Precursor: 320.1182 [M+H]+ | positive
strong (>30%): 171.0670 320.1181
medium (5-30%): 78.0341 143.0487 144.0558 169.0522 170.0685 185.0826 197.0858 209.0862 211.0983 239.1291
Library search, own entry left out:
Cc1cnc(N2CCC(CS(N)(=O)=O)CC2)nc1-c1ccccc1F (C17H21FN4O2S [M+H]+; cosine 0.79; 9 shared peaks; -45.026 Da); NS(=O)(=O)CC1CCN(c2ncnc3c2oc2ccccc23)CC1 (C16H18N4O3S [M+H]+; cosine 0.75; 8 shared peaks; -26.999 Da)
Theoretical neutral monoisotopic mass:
319.1103
Neutral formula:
C14H17N5O2S
The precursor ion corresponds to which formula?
C14H18N5O2S+
Which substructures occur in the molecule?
nitrile, sulfonamide, pyridine, piperidine, imidazole
Annotated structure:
N#Cc1c(N2CCC(CS(N)(=O)=O)CC2)nc2ccccn12
Name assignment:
(1-{3-cyanoimidazo[1,2-a]pyridin-2-yl}piperidin-4-yl)methanesulfonamide
Which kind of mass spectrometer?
Bruker timsTOF Pro 2
Collision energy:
20/40/60 eV combined
CCS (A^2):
170.5
